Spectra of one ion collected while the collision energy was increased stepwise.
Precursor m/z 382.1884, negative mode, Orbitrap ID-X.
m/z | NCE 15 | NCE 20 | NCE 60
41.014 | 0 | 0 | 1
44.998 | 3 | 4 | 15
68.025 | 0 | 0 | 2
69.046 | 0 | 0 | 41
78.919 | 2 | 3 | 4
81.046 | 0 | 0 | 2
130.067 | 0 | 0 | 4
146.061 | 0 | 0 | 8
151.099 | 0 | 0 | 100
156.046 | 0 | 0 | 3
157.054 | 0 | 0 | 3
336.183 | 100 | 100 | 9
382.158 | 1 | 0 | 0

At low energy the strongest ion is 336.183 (C19H22N5O-), but at high energy 151.099 (C7H11N4-) outgrows it.
Q: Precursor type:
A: [M+HCOO]-
Q: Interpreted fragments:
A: 336.183 C19H22N5O-, 151.099 C7H11N4-
Q: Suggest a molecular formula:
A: C19H23N5O
Q: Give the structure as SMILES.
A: CCn1cnnc1C1CCCCN1C(=O)Cc1c[nH]c2ccccc12
Q: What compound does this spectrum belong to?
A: 1-[2-(4-ETHYL-4H-1,2,4-TRIAZOL-3-YL)PIPERIDIN-1-YL]-2-(1H-INDOL-3-YL)ETHAN-1-ONE
